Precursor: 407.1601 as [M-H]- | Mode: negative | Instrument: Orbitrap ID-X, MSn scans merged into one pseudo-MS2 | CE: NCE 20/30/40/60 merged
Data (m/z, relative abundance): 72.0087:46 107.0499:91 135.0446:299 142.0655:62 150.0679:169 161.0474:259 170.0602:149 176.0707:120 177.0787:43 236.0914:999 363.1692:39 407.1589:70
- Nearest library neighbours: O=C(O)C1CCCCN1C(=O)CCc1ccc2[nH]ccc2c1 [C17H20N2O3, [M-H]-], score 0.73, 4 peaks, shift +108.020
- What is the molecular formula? C23H24N2O5
- DBE: 13
- Anyone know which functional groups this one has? carboxylic acid; amide; methoxy; benzene ring; indole
- Identify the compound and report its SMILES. C(=O)(CCc1c[nH]c2ccccc12)N1Cc2cc(OC)c(OC)cc2CC1C(=O)O
